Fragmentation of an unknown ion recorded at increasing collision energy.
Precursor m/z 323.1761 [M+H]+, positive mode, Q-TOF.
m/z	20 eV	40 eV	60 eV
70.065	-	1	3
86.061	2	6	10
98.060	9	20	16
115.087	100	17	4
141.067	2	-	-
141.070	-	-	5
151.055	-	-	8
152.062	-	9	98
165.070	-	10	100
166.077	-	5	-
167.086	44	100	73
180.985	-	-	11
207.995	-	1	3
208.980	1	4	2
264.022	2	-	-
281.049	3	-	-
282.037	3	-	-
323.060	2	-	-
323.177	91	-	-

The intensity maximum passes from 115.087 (C5H11N2O+) at low energy to 165.070 (C13H9+) at high energy.
1. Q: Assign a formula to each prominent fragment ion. 167.086 C13H11+, 165.070 C13H9+, 115.087 C5H11N2O+, 98.060 C5H8NO+
2. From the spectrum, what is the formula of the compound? C20H22N2O2
3. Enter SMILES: NC(=O)C1CCN(C(=O)CC(c2ccccc2)c2ccccc2)C1
